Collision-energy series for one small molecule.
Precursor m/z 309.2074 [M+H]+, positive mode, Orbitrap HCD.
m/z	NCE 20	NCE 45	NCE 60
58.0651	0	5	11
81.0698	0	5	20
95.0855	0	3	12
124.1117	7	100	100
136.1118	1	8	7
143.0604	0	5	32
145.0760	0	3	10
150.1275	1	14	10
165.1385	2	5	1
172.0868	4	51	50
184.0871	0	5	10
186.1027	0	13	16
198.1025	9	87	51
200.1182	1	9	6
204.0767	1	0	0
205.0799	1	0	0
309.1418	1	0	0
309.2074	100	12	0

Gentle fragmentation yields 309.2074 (C19H25N4+) as the main ion, while stronger fragmentation makes 124.1117 (C8H14N+) the main ion.
formula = C19H24N4
smiles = Cc1nnc(N2CC(N3CC4CCCC4C3)C2)c2ccccc12
